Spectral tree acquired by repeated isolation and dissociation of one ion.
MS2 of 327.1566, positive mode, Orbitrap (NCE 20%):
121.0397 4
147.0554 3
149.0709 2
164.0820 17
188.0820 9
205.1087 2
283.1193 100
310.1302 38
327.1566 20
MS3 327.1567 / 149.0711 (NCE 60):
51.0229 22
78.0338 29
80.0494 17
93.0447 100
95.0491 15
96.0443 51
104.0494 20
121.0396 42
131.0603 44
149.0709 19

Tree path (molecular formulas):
C16H19N6O2+, minus C8H10N4O gives C8H9N2O+
ADDUCT	[M+H]+
FORMULA	C16H18N6O2
SMILES	Cc1ncncc1C(=O)N1CCN(c2ncccc2C(N)=O)CC1
